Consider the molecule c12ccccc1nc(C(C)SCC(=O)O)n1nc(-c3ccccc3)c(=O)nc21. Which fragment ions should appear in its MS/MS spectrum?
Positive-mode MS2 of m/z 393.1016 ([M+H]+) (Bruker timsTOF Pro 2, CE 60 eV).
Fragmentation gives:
(73.011 12) "C3H5S+"
(77.039 11) "C6H5+"
(102.034 11)
(103.042 11)
(104.050 15)
(118.053 71)
(129.051 42)
(131.061 17)
(142.053 17)
(143.053 9)
(145.066 12)
(155.061 100)
(170.072 25)
(198.066 51)
(258.090 28)
(273.114 29) "C17H13N4+"
CCS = 187.3
